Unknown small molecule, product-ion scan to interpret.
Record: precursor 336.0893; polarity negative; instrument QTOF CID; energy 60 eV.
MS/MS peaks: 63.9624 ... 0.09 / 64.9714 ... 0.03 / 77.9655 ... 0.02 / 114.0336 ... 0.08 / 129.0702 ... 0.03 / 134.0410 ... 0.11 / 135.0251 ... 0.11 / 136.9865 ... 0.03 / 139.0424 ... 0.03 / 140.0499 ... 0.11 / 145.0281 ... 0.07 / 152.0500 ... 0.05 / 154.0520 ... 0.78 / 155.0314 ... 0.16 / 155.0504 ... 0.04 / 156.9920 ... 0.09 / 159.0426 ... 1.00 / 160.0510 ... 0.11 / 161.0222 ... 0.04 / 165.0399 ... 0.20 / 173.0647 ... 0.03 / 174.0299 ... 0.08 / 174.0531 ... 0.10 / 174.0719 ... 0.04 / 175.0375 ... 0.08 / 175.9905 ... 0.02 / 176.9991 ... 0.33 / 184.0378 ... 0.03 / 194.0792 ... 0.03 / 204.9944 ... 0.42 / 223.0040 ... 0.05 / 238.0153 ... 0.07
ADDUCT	[M-H]-
FORMULA	C14H18F3NO3S
SMILES	Cc1cc(C(F)(F)F)ccc1S(=O)(=O)NC1CCCOCC1
